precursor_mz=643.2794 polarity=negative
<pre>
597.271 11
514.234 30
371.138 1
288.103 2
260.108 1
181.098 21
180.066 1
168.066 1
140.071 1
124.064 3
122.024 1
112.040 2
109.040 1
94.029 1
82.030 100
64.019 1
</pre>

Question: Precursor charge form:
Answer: [M+HCOO]-
Question: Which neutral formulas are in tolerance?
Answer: C27H46F3N2O5PS (-0.9 ppm), C36H48Cl2OS (+1.5 ppm), C31H39FN4O7 (+1.5 ppm), C20H39FN10O10 (-3.8 ppm), C28H45F3O8S (+4.1 ppm); 256 CHNOPSFCl formulas within 5 ppm
Question: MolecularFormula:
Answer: C31H39FN4O7
Question: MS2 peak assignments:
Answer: 597.271 C31H38FN4O7-; 181.098 C9H13N2O2-; 82.030 C4H4NO-
Question: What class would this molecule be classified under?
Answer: Carboxylic acid derivatives
Question: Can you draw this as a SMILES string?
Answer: CCOC(=O)C=CC(CC1CCNC1=O)NC(=O)C(CC(=O)C(NC(=O)c1cc(C)on1)C(C)C)Cc1ccc(F)cc1
Question: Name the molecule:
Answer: Rupintrivir
Question: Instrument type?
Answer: Orbitrap ID-X
Question: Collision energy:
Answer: NCE 15/20/60 merged
